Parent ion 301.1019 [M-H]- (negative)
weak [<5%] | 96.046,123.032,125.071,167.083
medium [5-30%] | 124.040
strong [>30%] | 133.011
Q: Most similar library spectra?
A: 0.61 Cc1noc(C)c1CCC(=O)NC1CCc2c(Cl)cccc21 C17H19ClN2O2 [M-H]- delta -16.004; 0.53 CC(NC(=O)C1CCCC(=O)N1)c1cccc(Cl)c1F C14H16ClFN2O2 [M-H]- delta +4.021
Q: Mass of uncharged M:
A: 302.1089
Q: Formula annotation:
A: C16H18N2O2S
Q: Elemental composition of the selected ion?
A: C16H17N2O2S-
Q: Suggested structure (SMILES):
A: CC(NC(=O)C1CCNC(=O)C1)c1cc2ccccc2s1
Q: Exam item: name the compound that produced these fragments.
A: N-[1-(1-benzothiophen-2-yl)ethyl]-2-oxopiperidine-4-carboxamide
Q: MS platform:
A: Bruker timsTOF Pro 2
Q: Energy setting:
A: 40 eV
Q: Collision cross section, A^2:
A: 176.0
